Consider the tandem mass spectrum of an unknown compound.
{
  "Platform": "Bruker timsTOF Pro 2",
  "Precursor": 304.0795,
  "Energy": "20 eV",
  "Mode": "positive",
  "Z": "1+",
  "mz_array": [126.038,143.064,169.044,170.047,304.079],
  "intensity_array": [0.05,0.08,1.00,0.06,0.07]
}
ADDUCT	[M+H]+
FORMULA	C11H17N3O3S2
SMILES	C(Cc1csc(C)n1)NC(=O)NC1CCS(=O)(=O)C1
NAME	1-(1,1-dioxo-1lambda6-thiolan-3-yl)-3-[2-(2-methyl-1,3-thiazol-4-yl)ethyl]urea
